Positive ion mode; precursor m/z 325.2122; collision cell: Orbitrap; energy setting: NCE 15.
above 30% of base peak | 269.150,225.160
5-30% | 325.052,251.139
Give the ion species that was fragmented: [M+H]+. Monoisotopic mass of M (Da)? 324.2049. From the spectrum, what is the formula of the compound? C17H28N2O4. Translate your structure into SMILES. CC(C)(C)OC(=O)N1CCCC(C(=O)N2CC3COCC3C2)C1.
